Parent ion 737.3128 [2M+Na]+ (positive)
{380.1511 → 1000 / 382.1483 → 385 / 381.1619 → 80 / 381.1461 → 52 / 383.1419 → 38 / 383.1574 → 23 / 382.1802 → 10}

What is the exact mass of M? 357.1608. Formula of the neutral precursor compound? C20H24ClN3O. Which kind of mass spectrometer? Bruker timsTOF Pro 2. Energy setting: 40 eV. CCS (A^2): 257.3.
